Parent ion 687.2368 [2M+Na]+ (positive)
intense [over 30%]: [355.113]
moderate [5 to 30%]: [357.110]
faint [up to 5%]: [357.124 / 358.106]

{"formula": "C14H24N2O3S2", "precursor_ion": "C28H48N4NaO6S4+", "rdbe": "4", "instrument": "Bruker timsTOF Pro 2", "collision_energy": "20 eV", "ccs": "252.1"}
